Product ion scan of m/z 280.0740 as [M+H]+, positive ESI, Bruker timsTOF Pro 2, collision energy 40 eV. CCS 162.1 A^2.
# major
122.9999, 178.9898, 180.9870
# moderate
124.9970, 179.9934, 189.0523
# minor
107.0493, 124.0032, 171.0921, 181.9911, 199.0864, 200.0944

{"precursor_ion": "C14H15ClNO3+", "fragments": "178.9898 C9H4ClO2+, 122.9999 C7H4Cl+", "formula": "C14H14ClNO3", "rdbe": "8", "smiles": "CC1COCCN1C(=O)c1cc2cc(Cl)ccc2o1"}
